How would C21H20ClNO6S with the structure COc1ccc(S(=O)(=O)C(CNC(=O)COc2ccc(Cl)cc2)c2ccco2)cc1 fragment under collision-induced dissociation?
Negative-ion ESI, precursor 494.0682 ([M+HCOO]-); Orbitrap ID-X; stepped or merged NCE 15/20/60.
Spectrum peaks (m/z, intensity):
m/z 44.9977 (14); m/z 63.9622 (3) O2S-; m/z 126.0115 (47); m/z 126.9956 (7) C6H4ClO-; m/z 155.9888 (2); m/z 171.0118 (76) C7H7O3S-; m/z 184.0160 (100); m/z 251.0372 (32); m/z 448.0621 (6) C21H19ClNO6S-
